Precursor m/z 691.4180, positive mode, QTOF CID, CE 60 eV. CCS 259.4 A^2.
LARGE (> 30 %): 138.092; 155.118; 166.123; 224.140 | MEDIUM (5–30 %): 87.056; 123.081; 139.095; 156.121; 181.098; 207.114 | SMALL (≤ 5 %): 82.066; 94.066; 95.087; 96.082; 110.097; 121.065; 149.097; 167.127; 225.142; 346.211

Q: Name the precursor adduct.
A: [2M+H]+
Q: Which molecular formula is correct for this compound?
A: C19H27N3O3
Q: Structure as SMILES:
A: Cc1cc(C)cc(OCCNC(=O)NC2CCC(=O)NC23CCC3)c1
Q: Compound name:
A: 1-[2-(3,5-dimethylphenoxy)ethyl]-3-{6-oxo-5-azaspiro[3.5]nonan-9-yl}urea
